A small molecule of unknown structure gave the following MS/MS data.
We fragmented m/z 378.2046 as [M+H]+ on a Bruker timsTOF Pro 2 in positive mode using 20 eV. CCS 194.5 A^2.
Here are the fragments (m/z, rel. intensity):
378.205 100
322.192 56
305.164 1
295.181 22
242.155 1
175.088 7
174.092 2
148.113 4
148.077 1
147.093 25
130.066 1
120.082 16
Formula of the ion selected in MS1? C20H24N7O+
Q: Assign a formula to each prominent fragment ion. 148.113 C10H14N+, 147.093 C9H11N2+, 120.082 C8H10N+
Any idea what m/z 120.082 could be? C8H10N+
Formula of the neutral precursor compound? C20H23N7O
Calculate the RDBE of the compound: 13
Assigned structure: Cc1cccc2c1N(C(=O)C1CCN(c3ccc4nnnn4n3)CC1)CCC2
